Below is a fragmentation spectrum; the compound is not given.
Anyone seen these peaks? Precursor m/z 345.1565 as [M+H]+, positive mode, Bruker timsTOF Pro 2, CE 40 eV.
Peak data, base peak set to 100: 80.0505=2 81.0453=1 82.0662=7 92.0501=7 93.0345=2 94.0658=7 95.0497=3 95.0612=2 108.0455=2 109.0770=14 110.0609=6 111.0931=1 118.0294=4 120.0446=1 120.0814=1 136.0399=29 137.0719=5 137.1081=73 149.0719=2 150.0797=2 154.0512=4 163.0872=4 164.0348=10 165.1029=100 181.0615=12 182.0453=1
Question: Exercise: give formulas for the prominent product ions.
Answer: 165.1029 C9H13N2O+; 137.1081 C8H13N2+; 136.0399 C7H6NO2+
Question: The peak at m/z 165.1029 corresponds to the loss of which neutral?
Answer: C8H8N2O3
Question: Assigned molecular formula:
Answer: C17H20N4O4
Question: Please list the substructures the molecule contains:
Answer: carboxylic acid; amide; pyridine
Question: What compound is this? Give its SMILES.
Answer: c1(C)nc(C(=O)NCc2c(CC)c(CC)n[nH]c2=O)ccc1C(=O)O
